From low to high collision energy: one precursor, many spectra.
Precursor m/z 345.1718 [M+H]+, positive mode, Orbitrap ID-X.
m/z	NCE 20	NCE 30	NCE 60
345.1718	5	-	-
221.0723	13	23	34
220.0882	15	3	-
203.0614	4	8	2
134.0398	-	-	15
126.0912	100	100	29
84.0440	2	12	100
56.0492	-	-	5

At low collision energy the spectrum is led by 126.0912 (C7H12NO+); at high energy, 84.0440 (C4H6NO+) takes over.
Top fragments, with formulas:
220.0882 C11H11FN3O+, 126.0912 C7H12NO+, 84.0440 C4H6NO+
Candidate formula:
C18H21FN4O2
Identify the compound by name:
5-(4-fluorophenyl)-1-methyl-N-[5-oxo-1-(propan-2-yl)pyrrolidin-3-yl]-1H-pyrazole-3-carboxamide
Translate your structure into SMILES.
CC(C)N1CC(NC(=O)c2cc(-c3ccc(F)cc3)n(C)n2)CC1=O
